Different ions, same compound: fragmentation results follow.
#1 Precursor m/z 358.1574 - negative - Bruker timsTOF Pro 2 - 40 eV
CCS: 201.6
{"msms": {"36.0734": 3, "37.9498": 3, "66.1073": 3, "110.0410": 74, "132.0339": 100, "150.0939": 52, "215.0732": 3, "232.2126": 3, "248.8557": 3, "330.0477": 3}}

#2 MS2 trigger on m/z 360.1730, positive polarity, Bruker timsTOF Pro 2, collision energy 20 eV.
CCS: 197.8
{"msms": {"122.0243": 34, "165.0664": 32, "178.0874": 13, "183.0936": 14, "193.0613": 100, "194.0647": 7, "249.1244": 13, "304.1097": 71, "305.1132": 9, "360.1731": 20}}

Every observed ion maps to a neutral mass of 359.1647 from 358.1574 as [M-H]-, 359.1657 from 360.1730 as [M+H]+.
Question: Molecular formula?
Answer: C19H22FN3O3
Question: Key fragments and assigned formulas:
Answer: from the [M+H]+ precursor, 304.1097 C15H15FN3O3+; 249.1244 C13H17N2O3+; 193.0613 C9H9N2O3+; 183.0936 C9H12FN2O+; 165.0664 C8H9N2O2+
Question: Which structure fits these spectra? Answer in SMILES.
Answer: CC(C)COc1ccc(C(=O)N(C)CC(=O)Nc2ccc(F)cc2)cn1
Question: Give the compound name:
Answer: N-(4-fluorophenyl)-2-{N-methyl-1-[6-(2-methylpropoxy)pyridin-3-yl]formamido}acetamide
